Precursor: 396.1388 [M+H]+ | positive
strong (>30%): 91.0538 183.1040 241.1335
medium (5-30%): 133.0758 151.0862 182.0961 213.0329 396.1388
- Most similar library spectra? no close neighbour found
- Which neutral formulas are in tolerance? C12H22ClN7O6 (-1.2 ppm), C26H18FNO2 (-1.6 ppm), C21H21N3O3S (+2.9 ppm); 70 CHNOPSFCl formulas within 5 ppm
- Chemical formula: C21H21N3O3S
- State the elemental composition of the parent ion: C21H22N3O3S+
- Are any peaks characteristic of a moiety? 91.0538 = benzyl/tropylium
- Elucidated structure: O=C1NCCCn2cc(S(=O)(=O)N(Cc3ccccc3)c3ccccc3)cc21
- Chemical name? N-BENZYL-1-OXO-N-PHENYL-1H,2H,3H,4H,5H-PYRROLO[1,2-A][1,4]DIAZEPINE-8-SULFONAMIDE
- Instrument: Orbitrap ID-X
- Which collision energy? NCE 30%
